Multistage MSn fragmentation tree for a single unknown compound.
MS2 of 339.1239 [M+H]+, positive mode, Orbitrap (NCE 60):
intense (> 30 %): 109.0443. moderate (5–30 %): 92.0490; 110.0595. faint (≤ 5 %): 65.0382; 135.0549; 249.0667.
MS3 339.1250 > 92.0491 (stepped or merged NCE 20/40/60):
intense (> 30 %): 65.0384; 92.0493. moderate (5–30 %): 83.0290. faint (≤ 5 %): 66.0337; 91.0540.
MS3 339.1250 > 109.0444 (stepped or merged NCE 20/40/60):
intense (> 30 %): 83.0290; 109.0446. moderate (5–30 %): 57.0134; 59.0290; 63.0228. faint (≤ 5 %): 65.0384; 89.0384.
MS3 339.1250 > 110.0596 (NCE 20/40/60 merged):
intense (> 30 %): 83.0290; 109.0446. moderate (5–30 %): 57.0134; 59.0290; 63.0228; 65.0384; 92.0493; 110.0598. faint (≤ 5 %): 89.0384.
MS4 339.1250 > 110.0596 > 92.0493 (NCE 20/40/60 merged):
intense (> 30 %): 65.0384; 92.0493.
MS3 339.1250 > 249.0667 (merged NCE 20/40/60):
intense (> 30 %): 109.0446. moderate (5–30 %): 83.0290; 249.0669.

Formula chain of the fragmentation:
C18H16FN4O2+ -(C12H10FN3O2)-> C6H6N+
C18H16FN4O2+ -(C11H10N4O2)-> C7H6F+
formula	C18H15FN4O2
smiles	Cc1cccc(NC(=O)c2ccc(=O)n(Cc3cccc(F)c3)n2)n1
